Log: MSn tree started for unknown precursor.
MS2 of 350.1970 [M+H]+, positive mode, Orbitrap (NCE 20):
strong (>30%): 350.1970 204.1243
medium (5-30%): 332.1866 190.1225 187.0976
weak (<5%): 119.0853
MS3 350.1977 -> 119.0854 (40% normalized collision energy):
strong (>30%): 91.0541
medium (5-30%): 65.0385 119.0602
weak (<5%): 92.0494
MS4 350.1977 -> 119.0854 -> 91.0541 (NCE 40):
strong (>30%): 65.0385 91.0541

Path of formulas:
C20H24N5O+ -(C11H13N5O)-> C9H11+ -(C2H4)-> C7H7+
Q: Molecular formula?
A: C20H23N5O
Q: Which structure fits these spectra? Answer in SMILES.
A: c1(-n2cccc2)ccc(NCCNC(=O)C(CC)c2ccccc2)nn1
